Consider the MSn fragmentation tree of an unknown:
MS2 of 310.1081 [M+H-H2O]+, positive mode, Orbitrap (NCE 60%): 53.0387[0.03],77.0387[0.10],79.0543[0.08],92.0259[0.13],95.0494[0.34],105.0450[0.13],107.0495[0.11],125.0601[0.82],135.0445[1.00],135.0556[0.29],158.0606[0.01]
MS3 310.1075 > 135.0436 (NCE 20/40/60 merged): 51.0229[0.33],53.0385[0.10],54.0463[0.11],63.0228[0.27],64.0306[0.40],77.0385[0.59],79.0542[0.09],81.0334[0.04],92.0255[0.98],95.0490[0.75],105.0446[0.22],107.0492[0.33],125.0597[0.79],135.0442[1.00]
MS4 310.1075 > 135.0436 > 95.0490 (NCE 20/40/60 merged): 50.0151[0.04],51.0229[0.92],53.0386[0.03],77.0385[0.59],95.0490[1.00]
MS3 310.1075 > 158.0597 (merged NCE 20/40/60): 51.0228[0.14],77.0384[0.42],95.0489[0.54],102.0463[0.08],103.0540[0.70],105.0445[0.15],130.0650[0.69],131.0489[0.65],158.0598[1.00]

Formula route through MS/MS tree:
C18H16NO4+ -(C10H9NO2)-> C8H7O2+ -(C2O)-> C6H7O+
C18H16NO4+ -(C8H8O3)-> C10H8NO+
Which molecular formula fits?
C18H17NO5
Deduced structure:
COc1cccc(C(=O)NCC(O)c2ccc(-c3ccco3)o2)c1
